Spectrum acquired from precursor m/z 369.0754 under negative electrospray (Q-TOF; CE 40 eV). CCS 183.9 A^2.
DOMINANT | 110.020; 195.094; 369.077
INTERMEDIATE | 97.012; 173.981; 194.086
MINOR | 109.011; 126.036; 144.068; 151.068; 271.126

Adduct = [M-H]-
Formula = C16H19FN2O3S2
Smiles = Cc1cc(S(=O)(=O)Nc2cc(F)cc(N3CCOCC3)c2)c(C)s1
